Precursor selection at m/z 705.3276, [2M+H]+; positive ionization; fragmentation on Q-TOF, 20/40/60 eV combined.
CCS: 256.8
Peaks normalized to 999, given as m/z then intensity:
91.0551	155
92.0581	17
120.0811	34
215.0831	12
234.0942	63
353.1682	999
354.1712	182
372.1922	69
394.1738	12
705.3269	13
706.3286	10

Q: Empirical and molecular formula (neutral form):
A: C18H22F2N2O3
Q: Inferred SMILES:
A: O=C1CC(C(=O)N2CCC(O)(C(F)F)CC2)CN1Cc1ccccc1
